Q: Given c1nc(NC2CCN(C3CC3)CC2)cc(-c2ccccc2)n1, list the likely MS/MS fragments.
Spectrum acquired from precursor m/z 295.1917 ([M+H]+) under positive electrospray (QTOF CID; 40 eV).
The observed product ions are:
(84.082 98)  (96.081 151)  (124.113 1000)  (171.092 84)  (172.087 85)  (210.103 157)  (224.119 432)  (238.134 134)
